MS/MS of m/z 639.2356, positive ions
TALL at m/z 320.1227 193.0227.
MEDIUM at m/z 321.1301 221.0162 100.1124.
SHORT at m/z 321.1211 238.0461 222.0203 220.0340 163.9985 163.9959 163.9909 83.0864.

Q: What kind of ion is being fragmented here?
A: [2M+H]+
Q: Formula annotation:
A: C13H16F3N3O3
Q: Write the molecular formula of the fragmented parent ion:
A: C26H33F6N6O6+
Q: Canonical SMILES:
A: O=C(CNC(=O)c1ncoc1C(F)(F)F)NC1CCCCC1
Q: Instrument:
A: Bruker timsTOF Pro 2
Q: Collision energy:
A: stepped 20/40/60 eV
Q: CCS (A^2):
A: 239.7
